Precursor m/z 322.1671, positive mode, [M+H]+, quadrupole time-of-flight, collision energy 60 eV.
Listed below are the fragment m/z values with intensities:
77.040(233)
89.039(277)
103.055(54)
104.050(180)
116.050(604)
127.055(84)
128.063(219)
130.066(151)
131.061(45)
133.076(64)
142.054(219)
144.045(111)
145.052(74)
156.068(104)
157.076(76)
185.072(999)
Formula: C18H19N5O
Smiles: Cc1nn(-c2ccccc2)cc1C(=O)N(C)CCc1cnccn1
